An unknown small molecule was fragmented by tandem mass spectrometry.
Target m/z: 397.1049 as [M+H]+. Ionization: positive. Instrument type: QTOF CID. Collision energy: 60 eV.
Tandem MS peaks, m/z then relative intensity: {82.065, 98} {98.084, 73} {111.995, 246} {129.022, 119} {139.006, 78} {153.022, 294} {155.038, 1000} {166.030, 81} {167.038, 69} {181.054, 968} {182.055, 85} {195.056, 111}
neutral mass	396.0965
precursor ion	C18H17ClF3N4O+
fragments	195.056 C12H7N2O+; 153.022 C7H6ClN2+; 111.995 C5H3ClN+; 98.084 C5H10N2+; 82.065 C5H8N+
formula	C18H16ClF3N4O
rdbe	11
groups	tertiary amine; benzene ring; pyridine; piperazine; trifluoromethyl; aryl chloride
smiles	FC(F)(F)c1ccc2oc(CN3CCN(c4ncccc4Cl)CC3)nc2c1
name	2-{[4-(3-chloropyridin-2-yl)piperazin-1-yl]methyl}-5-(trifluoromethyl)-1,3-benzoxazole
